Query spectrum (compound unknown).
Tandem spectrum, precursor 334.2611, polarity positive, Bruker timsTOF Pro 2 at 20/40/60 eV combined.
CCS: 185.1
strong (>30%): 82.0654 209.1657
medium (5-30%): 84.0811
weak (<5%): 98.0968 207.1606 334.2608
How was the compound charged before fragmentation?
[M+H]+
How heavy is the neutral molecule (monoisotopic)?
333.2529
Molecular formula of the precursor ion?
C18H32N5O+
Annotate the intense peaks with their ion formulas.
209.1657 C12H21N2O+, 84.0811 C5H10N+, 82.0654 C5H8N+
Identify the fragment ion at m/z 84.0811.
C5H10N+
Loss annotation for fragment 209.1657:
C6H11N3
Substructure-indicative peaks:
84.0811 = tetrahydropyridinium (piperidine type)
Best-fit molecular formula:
C18H31N5O
How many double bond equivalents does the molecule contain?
6
What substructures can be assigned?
amide, tertiary amine, piperidine, pyrrolidine
Canonical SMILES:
O=C(CN1CCCC1c1nncn1CC(C)C)N1CCCCC1C
